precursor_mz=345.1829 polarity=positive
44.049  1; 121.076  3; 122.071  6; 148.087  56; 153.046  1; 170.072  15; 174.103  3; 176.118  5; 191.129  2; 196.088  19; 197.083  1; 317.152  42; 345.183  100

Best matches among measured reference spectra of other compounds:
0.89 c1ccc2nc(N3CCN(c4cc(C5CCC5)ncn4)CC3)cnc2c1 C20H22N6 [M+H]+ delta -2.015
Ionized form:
[M+H]+
Which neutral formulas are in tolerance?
C17H21FN6O (-1.3 ppm), C9H23ClF2N10 (-2.2 ppm), C14H22F2N6O2 (-4.7 ppm); 27 CHNOPSFCl formulas within 5 ppm
Top-ranked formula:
C17H21FN6O
Connectivity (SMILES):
Cc1nc(N2CCN(c3cc(C4CCC4)ncn3)CC2)[nH]c(=O)c1F
MS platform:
Orbitrap ID-X
Which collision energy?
merged NCE 20/45/60
